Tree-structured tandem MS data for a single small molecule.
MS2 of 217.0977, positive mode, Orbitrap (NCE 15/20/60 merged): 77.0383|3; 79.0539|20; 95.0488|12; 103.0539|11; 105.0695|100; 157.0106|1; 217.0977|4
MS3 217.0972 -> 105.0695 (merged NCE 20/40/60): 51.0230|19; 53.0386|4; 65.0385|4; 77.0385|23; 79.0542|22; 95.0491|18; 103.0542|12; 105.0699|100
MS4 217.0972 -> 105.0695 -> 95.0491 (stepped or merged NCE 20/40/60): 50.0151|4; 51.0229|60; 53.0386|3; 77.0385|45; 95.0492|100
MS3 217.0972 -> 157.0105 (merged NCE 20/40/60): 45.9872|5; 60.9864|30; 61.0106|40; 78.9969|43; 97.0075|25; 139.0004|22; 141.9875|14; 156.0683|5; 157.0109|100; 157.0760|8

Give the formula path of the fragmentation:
C12H13N2O2+ -(C4H4N2O2)-> C8H9+
Adduct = [M+H]+
Formula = C12H12N2O2
Smiles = Cc1cccc(Cn2cc(C(=O)O)cn2)c1
